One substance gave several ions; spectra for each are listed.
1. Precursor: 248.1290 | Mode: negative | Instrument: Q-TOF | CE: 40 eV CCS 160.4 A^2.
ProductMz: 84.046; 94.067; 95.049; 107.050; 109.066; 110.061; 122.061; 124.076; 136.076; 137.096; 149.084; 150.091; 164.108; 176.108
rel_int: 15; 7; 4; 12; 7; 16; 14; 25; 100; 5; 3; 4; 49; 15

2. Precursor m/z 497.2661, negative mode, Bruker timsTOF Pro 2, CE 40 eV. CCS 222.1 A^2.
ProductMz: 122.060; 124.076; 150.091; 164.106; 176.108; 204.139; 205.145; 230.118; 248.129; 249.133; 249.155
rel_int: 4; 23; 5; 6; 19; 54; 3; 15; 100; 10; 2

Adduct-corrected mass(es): 249.1363 from 248.1290 as [M-H]-, 249.1367 from 497.2661 as [2M-H]-.
formula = C14H19NO3
fragments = from the [2M-H]- precursor, 248.129 C14H18NO3-, 230.118 C14H16NO2-, 204.139 C13H18NO-, 176.108 C11H14NO-, 124.076 C7H10NO-
smiles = C=C1CC(C)(C(=O)NC2CC2C2CC2C(=O)O)C1
name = (1RS,1'RS&,2RS,2'RS&)-2'-(1-methyl-3-methylidenecyclobutaneamido)-[1,1'-bi(cyclopropane)]-2-carboxylic acid
